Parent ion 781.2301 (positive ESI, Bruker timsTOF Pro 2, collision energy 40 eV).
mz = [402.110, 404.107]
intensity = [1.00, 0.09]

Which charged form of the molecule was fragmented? [2M+Na]+. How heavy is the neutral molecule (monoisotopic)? 379.1202. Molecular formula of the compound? C17H21N3O5S. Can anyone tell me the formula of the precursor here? C34H42N6NaO10S2+.
